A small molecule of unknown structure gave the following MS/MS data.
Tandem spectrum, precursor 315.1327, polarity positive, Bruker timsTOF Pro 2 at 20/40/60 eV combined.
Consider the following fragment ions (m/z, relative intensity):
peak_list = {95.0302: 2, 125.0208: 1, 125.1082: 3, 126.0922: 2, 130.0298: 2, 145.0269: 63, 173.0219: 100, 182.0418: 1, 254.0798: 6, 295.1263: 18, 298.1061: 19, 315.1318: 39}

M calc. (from [M+H]+): 315.1327 - 1.0073 = 314.1254 Da
Tolerance 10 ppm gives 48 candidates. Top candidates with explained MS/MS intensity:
C10H23FN4O2S2 +2.5 ppm, 98%
C15H17F3N2O2 +3.9 ppm, 100%
C9H19FN4O7 +5.2 ppm, 98%
C12H24ClFN2O2S +7.4 ppm, 98%
Taking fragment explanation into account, C15H17F3N2O2 ranks highest (+3.9 ppm; RDBE 7).
Fragments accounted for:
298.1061 C15H15F3NO2+, loss of ammonia (H3N)
295.1263 C15H17F2N2O2+, loss of hydrogen fluoride (FH)
254.0798 C13H11F3NO+, loss of C2H7NO
173.0219 C8H4F3O+, loss of C7H14N2O
145.0269 C7H4F3+, loss of C8H14N2O2
Fragments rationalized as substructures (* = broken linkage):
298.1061 *C(=O)CC1CCN(C(=O)c2ccccc2C(F)(F)F)CC1
254.0798 *C1CCN(C(=O)c2ccccc2C(F)(F)F)CC1
173.0219 *C(=O)c1ccccc1C(F)(F)F
145.0269 *c1ccccc1C(F)(F)F
Structure: NC(=O)CC1CCN(C(=O)c2ccccc2C(F)(F)F)CC1 (C15H17F3N2O2).
